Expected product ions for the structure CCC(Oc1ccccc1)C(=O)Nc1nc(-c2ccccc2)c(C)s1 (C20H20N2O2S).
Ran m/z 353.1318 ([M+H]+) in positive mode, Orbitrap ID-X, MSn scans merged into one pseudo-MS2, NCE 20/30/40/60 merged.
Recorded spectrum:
105.0698 (136), 107.0487 (88), 115.0541 (114), 116.0619 (75), 134.0184 (279), 147.0262 (95), 149.0418 (174), 190.0558 (93), 191.0636 (199), 217.0431 (999), 231.0952 (639), 353.1309 (507)
